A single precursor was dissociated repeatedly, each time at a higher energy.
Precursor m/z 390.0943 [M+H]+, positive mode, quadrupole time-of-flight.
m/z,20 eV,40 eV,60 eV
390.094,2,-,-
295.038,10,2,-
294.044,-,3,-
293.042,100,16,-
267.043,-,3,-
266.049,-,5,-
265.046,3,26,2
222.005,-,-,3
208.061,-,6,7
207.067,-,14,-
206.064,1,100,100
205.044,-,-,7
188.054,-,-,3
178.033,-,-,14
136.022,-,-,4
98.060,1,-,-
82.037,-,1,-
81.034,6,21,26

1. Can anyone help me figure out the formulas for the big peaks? 293.042 C13H13N2O2S2+, 265.046 C12H13N2OS2+, 81.034 C5H5O+
2. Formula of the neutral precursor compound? C18H19N3O3S2
3. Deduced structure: CC(Sc1nc2sc3c(c2c(=O)[nH]1)CCCC3)C(=O)NCc1ccco1
